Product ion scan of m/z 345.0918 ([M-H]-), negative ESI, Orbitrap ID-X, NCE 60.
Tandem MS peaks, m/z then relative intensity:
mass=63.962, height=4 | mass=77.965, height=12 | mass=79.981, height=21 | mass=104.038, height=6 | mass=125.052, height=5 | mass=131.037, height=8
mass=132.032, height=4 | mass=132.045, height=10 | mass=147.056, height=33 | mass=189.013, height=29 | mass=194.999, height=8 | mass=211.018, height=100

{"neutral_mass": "346.0999", "fragments": "211.018 C8H7N2O3S-; 189.013 C6H6FN2O2S-; 79.981 H2NO2S-", "formula": "C14H19FN2O5S", "rdbe": "6", "smiles": "CC(=O)Nc1cc(S(=O)(=O)NC(C)(C)CCC(=O)O)ccc1F"}
